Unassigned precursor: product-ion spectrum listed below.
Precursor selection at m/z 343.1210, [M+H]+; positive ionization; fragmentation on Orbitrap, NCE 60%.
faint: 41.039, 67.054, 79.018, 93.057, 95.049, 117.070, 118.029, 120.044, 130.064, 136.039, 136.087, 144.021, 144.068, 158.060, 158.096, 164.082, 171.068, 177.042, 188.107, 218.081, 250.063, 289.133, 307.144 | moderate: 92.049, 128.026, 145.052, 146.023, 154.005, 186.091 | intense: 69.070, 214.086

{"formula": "C19H19ClN2O2", "smiles": "O=C(Nc1ccccc1)c1ccc(Cl)c(NC(=O)C2CCCC2)c1"}
